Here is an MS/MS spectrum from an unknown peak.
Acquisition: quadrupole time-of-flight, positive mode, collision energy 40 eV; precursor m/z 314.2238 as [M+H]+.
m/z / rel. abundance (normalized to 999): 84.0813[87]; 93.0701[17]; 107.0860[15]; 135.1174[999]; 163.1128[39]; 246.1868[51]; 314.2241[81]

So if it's [M+H]+, the molecule itself is 314.2238 - 1.0073 = 313.2165 Da.
Elemental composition C19H27N3O (+3.5 ppm, RDBE 8), picked from 11 formulas within 10 ppm.
Sub-formulas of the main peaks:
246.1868 C16H24NO+, loss of C3H4N2
163.1128 C11H15O+, loss of C8H13N3
135.1174 C10H15+, loss of C9H13N3O
84.0813 C5H10N+, loss of C14H18N2O; tetrahydropyridinium (piperidine type)
Substructures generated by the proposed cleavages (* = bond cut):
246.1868 *C1CCN(C(=O)C2C3CC4CC(C3)CC2C4)CC1
163.1128 *C(=O)C1C2CC3CC(C2)CC1C3
135.1174 *C1C2CC3CC(C2)CC1C3
84.0813 *C1CCN(*)CC1
What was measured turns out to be O=C(C1C2CC3CC(C2)CC1C3)N1CCC(n2ccnc2)CC1, i.e. C19H27N3O.
